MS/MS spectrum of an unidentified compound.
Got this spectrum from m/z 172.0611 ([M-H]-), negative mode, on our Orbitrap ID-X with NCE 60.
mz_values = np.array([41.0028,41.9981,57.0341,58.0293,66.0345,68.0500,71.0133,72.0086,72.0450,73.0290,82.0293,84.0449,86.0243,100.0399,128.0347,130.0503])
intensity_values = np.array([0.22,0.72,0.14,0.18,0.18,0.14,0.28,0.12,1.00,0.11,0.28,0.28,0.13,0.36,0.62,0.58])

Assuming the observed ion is [M-H]-, M is 172.0611 + 1.0073 = 173.0684 Da.
Which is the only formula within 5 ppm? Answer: C7H11NO4 (-2.5 ppm, RDBE 3).
Explaining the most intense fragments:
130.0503 C5H8NO3-, loss of ketene (C2H2O)
128.0347 C5H6NO3-, loss of C2H4O
100.0399 C4H6NO2-, loss of C3H4O2
72.0450 C3H6NO-, loss of C4H4O3
41.9981 CNO-, loss of C6H10O3; cyanate
Fragment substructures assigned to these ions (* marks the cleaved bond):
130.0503 *N1CC(O)CC1C(=O)O
128.0347 *N1CC(O)CC1C(=O)O
100.0399 *C(O)CN(*)C(C)=O
72.0450 *CN(*)C(C)=O
Confirmed: CC(=O)N1CC(O)CC1C(=O)O (C7H11NO4).
